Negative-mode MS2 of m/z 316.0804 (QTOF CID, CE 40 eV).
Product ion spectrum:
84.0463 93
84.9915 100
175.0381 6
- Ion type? [M-H]-
- Neutral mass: 317.0875
- What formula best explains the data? C14H14F3NO4
- Molecular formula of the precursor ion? C14H13F3NO4-
- Which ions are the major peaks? 175.0381 C8H6F3O-; 84.9915 CF3O-; 84.0463 C4H6NO-
- Proposed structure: O=C(O)C1(C(=O)NCCc2ccccc2OC(F)(F)F)CC1
